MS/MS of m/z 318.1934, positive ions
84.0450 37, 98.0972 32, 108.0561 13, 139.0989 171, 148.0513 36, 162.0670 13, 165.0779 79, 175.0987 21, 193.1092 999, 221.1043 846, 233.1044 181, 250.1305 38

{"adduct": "[M+H]+", "neutral_mass": "317.1852", "formula": "C16H23N5O2", "fragments": "233.1044 C11H13N4O2+; 221.1043 C10H13N4O2+; 193.1092 C9H13N4O+", "groups": "amide, lactam, pyrimidine", "name": "1-cyclopentyl-N-[4-(dimethylamino)pyrimidin-5-yl]-5-oxopyrrolidine-3-carboxamide", "smiles": "CN(C)c1ncncc1NC(=O)C1CC(=O)N(C2CCCC2)C1", "instrument": "Bruker timsTOF Pro 2", "collision_energy": "40 eV", "ccs": "176.7"}
